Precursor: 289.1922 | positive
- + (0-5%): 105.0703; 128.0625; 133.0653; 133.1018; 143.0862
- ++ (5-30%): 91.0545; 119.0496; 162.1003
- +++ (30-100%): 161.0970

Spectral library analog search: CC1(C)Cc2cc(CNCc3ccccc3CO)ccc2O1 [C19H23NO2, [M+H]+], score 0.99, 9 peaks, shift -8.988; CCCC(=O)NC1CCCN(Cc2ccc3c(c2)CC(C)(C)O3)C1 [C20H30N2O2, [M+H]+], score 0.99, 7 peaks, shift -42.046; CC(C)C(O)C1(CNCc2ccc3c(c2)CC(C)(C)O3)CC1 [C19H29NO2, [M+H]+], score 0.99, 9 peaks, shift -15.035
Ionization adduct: [M+H]+
Elemental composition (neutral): C17H24N2O2
What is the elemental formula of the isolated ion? C17H25N2O2+
Fragment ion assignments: 161.0970 C11H13O+; 143.0862 C11H11+; 119.0496 C8H7O+; 91.0545 C7H7+
Present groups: amide, tertiary amine, benzene ring, piperidine
Structure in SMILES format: CC1(C)Cc2cc(CN3CCC(C(N)=O)CC3)ccc2O1
Instrument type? Bruker timsTOF Pro 2
Collision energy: 40 eV
